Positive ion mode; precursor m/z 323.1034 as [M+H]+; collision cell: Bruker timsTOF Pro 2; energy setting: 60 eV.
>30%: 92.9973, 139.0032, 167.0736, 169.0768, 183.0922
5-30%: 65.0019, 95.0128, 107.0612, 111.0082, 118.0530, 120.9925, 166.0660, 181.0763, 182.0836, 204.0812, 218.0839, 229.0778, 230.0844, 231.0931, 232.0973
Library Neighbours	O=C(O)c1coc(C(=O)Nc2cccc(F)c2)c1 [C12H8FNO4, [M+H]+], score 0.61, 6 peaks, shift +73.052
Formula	C18H14N2O4
Fragments	183.0922 C12H11N2+; 167.0736 C12H9N+; 139.0032 C6H3O4+; 120.9925 C6HO3+; 92.9973 C5HO2+
Smiles	O=C(Nc1ccccc1Nc1ccccc1)c1cc(C(=O)O)co1
